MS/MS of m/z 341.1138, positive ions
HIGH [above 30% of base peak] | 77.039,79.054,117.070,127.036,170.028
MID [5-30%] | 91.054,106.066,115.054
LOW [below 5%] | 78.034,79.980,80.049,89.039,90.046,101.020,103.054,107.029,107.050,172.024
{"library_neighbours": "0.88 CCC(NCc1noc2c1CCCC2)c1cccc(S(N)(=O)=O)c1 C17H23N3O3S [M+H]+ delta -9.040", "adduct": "[M+H]+", "candidate_formulas": "C16H18F2N2O2S (+2.4 ppm), C8H17ClF4N6O2 (+8.1 ppm), C10H19Cl2FN8 (-8.4 ppm); 86 CHNOPSFCl formulas within 10 ppm", "formula": "C16H18F2N2O2S", "fragments": "170.028 C7H8NO2S+, 127.036 C7H5F2+, 117.070 C9H9+, 115.054 C9H7+, 106.066 C7H8N+, 91.054 C7H7+, 79.054 C6H7+, 77.039 C6H5+", "smiles": "CCC(NCc1cc(F)ccc1F)c1cccc(S(N)(=O)=O)c1", "instrument": "Bruker timsTOF Pro 2", "collision_energy": "60 eV", "ccs": "178.7"}
